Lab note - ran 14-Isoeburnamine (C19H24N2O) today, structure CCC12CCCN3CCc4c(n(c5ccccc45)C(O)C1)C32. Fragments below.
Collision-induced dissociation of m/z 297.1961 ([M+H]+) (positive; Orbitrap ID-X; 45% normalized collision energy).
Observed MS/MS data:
1) 222.1279|999
2) 236.1435|886
3) 297.1968|701
4) 152.1069|608
5) 210.1279|558
6) 144.0807|499
7) 279.1858|491
